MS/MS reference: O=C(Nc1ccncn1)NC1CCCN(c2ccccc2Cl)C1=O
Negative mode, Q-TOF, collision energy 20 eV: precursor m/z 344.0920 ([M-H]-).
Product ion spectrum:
94.0410[57%][C4H4N3-] 161.0821[2%][C8H9N4-] 249.0445[9%][C12H10ClN2O2-] 301.0869[47%][C15H14ClN4O-] 344.0930[100%][C16H15ClN5O2-]
CCS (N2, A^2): 177.1
